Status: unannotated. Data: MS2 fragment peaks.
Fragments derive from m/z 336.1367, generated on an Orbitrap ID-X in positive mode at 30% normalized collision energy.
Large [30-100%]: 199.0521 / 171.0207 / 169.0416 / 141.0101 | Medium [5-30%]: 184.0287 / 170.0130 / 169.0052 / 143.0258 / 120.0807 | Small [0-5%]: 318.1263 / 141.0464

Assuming [M+H]+, what neutral mass results? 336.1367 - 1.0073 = 335.1294 Da.
Formula: C18H22ClNO3, +1.8 ppm, RDBE 8 (one of 31 candidates at 5 ppm).
Candidate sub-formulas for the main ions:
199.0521 C10H12ClO2+, loss of C8H11NO
184.0287 C9H9ClO2+, loss of C9H14NO
171.0207 C8H8ClO2+, loss of C10H15NO
170.0130 C8H7ClO2+, loss of C10H16NO
169.0416 C9H10ClO+, loss of C9H13NO2
143.0258 C7H8ClO+, loss of C11H15NO2
141.0101 C7H6ClO+, loss of C11H17NO2
Fragmentation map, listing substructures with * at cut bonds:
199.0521 *Cc1cc(Cl)cc(OC)c1OCC
184.0287 *c1cc(Cl)cc(OC)c1OCC
169.0416 *Cc1cc(Cl)cc(*)c1OCC
143.0258 *c1cc(Cl)cc(OC)c1*
Answer: C18H22ClNO3, CCOc1c(CNCC(O)c2ccccc2)cc(Cl)cc1OC
Other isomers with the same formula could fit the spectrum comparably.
